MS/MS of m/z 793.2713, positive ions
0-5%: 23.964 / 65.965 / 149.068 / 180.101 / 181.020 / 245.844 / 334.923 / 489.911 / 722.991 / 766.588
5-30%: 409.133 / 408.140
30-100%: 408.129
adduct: [2M+Na]+
neutral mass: 385.1418
formula: C18H20ClN7O
smiles: CCCc1nc(C(=O)NC2(c3nnc[nH]3)CCC2)nn1-c1ccccc1Cl
instrument: Bruker timsTOF Pro 2
collision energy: 40 eV
ccs: 282.2
